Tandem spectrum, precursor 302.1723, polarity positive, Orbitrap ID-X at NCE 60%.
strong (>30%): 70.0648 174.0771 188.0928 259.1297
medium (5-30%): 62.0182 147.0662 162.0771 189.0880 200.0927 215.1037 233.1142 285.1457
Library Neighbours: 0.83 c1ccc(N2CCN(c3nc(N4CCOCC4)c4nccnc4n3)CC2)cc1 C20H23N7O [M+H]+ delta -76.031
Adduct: [M+NH4]+
Formula: C14H16N6O
Smiles: Cn1ncc2c(Nc3ccccc3)nc(NCCO)nc21
